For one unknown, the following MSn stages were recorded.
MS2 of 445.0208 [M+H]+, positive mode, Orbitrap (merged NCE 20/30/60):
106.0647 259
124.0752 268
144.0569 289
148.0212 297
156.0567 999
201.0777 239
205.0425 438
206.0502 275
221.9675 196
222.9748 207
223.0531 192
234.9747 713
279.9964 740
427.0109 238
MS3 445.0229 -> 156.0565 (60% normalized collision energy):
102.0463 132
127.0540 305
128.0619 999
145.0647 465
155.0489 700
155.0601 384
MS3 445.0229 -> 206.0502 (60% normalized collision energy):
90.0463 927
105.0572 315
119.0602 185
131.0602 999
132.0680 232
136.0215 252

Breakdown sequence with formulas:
C20H18BrN2O3S+ -(C10H8BrO2)-> C10H10N2OS+
Q: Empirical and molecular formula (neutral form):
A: C20H17BrN2O3S
Q: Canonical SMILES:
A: O=C(COc1ccc2ccccc2c1Br)NC(=S)Nc1cccc(CO)c1
